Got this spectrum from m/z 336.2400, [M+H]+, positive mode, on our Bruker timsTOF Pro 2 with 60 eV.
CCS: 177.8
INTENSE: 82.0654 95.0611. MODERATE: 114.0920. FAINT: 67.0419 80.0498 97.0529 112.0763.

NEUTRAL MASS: 335.2321
FRAGMENTS: 114.0920 C6H12NO+; 112.0763 C6H10NO+; 95.0611 C5H7N2+; 82.0654 C5H8N+
FORMULA: C17H29N5O2
GROUPS: amide, methoxy, tertiary amine, pyrrolidine, pyrazole
SMILES: COC1CC(C(=O)N2CCCN(Cc3cnn(C)c3)CC2)N(C)C1
